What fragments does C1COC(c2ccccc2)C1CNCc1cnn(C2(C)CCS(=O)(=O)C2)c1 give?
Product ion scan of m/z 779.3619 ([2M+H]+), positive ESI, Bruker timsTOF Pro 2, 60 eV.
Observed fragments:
above 30% of base peak: 213.0698. 5-30%: 81.0447 [C4H5N2+], 242.0963.
Ion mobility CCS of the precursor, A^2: 263.6
